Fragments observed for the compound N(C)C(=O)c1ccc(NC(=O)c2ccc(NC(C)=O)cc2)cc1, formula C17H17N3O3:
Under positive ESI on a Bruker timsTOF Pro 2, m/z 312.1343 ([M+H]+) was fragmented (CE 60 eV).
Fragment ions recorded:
strong (>30%): 92.0512 [C6H6N+] 120.0452 [C7H6NO+]
medium (5-30%): 121.0289
weak (<5%): 77.0378 [C6H5+] 91.0412 94.0651 [C6H8N+] 121.0772 [C7H9N2+]
